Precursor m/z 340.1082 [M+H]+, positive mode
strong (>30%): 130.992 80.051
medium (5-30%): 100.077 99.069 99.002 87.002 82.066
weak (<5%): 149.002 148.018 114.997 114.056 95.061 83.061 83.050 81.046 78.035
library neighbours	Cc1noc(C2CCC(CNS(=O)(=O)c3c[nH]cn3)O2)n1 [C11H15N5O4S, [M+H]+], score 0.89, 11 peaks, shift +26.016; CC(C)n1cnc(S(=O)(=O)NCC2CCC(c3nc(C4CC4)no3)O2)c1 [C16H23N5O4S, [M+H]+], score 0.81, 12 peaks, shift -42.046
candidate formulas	C10H18FN5O5S (-1.0 ppm), C13H17N5O4S (+2.4 ppm), C12H22ClN3O4S (-3.0 ppm), C13H18ClN7S (-7.0 ppm), C10H18F5N3O2S (-9.0 ppm); 75 CHNOPSFCl formulas within 10 ppm
formula	C13H17N5O4S
fragments	130.992 C3H3N2O2S+; 100.077 C5H10NO+; 87.002 C2H3N2S+; 82.066 C5H8N+; 80.051 C5H6N+
name	N-{[(2R,5S)-5-(3-cyclopropyl-1,2,4-oxadiazol-5-yl)oxolan-2-yl]methyl}-1H-imidazole-4-sulfonamide
smiles	n1oc(C2CCC(CNS(=O)(=O)c3c[nH]cn3)O2)nc1C1CC1
instrument	Bruker timsTOF Pro 2
collision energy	60 eV
ccs	173.0
